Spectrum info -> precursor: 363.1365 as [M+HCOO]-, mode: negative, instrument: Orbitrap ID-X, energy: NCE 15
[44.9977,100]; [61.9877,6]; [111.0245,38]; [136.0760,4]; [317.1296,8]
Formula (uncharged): C17H19FN2O3
Main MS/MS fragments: 317.1296 C17H18FN2O3-
So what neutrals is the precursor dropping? CH2O2 (formic acid from the adduct) to 317.1296
What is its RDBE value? 9
Proposed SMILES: COc1ccc(C)cc1NC(=O)NCCOc1ccc(F)cc1
